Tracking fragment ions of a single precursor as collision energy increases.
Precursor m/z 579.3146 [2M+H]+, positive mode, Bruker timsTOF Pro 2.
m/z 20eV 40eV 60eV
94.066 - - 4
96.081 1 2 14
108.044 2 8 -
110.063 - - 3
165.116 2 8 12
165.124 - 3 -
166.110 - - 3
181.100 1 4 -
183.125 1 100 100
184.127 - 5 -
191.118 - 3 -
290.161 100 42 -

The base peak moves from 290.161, C14H20N5O2+, at the lowest energy to 183.125, C8H15N4O+, at the highest.
Assigned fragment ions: 290.161 C14H20N5O2+, 183.125 C8H15N4O+, 96.081 C6H10N+
Elemental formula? C14H19N5O2
What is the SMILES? Cc1cc[nH]c1C(=O)N1CCCC(O)(Cn2ccnn2)C1
Compound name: 1-(3-methyl-1H-pyrrole-2-carbonyl)-3-[(1H-1,2,3-triazol-1-yl)methyl]piperidin-3-ol
